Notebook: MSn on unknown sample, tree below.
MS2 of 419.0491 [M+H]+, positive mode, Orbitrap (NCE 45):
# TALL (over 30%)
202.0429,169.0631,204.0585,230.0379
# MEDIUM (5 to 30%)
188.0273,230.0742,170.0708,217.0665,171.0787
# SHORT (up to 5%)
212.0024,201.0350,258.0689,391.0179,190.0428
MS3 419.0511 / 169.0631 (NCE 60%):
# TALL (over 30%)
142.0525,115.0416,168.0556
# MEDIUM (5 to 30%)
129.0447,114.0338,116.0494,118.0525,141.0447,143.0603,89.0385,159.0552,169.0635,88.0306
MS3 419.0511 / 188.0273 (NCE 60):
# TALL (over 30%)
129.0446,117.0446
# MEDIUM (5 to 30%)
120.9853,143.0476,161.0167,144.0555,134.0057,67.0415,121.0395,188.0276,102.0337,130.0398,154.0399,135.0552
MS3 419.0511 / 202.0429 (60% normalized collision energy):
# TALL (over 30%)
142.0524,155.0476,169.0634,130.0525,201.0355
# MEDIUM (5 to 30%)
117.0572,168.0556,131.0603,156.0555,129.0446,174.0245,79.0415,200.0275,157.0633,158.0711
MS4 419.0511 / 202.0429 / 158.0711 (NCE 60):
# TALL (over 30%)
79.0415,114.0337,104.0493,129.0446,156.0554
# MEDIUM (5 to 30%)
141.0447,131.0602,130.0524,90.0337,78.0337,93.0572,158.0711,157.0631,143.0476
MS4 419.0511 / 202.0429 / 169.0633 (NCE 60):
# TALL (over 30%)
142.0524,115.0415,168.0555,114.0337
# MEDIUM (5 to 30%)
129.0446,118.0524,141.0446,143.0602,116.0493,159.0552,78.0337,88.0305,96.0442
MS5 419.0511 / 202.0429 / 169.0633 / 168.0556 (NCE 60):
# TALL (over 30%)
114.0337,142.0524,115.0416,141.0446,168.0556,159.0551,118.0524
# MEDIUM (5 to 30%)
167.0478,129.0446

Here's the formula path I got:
C19H17Cl2N4OS+, minus C9H10Cl2NOS gives C10H7N3+
C19H17Cl2N4OS+, minus C10H11Cl2NO gives C9H6N3S+
C19H17Cl2N4OS+, minus C9H9Cl2NO gives C10H8N3S+, minus CS gives C9H8N3+
C19H17Cl2N4OS+, minus C9H9Cl2NO gives C10H8N3S+, minus HS gives C10H7N3+, minus H gives C10H6N3+
Q: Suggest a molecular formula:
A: C19H16Cl2N4OS
Q: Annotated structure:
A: N#Cc1cc2c(nc1SCC(=O)Nc1cc(Cl)ccc1Cl)C1CCN2CC1
